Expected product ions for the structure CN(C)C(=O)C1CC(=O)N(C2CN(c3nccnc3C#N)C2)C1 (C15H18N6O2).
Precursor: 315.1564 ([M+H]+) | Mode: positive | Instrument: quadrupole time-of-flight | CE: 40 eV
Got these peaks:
72.045:3 [C3H6NO+] 100.076:2 [C5H10NO+] 105.045:3 [C6H5N2+] 122.060:2 [C7H8NO+] 128.071:3 [C6H10NO2+] 132.056:8 [C7H6N3+] 133.052:10 [C6H5N4+] 140.071:17 [C7H10NO2+] 147.067:5 [C7H7N4+] 154.086:6 [C8H12NO2+] 159.067:100 [C8H7N4+] 166.086:2 [C9H12NO2+] 188.093:2 [C9H10N5+]
CCS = 166.6
